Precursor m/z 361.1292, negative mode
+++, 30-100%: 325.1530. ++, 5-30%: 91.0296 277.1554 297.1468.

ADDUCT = [M+Cl]-
NEUTRAL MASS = 326.1604
FORMULA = C15H18N8O
NEUTRAL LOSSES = ClH (hydrogen chloride) to 325.1530
SMILES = c1ncn(C)c1C1CN(C)CC1NC(=O)c1ccn2nnnc2c1
INSTRUMENT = Orbitrap ID-X
COLLISION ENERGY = 20% (normalized)
